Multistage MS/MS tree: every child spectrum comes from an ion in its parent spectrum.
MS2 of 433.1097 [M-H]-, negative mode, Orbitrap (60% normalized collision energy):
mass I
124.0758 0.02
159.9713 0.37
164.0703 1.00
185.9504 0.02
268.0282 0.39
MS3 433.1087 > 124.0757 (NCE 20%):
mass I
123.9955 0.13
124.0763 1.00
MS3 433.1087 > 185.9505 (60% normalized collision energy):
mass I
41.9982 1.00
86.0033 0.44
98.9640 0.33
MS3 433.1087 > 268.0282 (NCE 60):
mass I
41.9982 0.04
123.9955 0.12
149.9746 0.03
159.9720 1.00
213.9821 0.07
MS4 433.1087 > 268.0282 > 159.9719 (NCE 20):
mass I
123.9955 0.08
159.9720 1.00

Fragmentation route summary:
C22H23Cl2N2O3- -(C15H21NO2)-> C7H2Cl2NO-
Based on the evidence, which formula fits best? C22H24Cl2N2O3. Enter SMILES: O=C1C2C3CCC(C3)C2C(=O)N1C1CCC(C(=O)Nc2ccc(Cl)c(Cl)c2)CC1.
